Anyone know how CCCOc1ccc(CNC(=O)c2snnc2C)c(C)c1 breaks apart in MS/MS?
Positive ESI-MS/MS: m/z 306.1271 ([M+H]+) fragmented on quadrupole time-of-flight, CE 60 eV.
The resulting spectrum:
# BIG PEAKS (over 30%)
121.0657 [C8H9O+]
# MID-SIZE PEAKS (5 to 30%)
77.0395 [C6H5+], 91.0543 [C7H7+]
# SMALL PEAKS (up to 5%)
65.0389, 81.0337, 91.0511, 93.0348, 103.0554 [C8H7+], 103.0584, 119.0508 [C8H7O+]
CCS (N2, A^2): 181.3
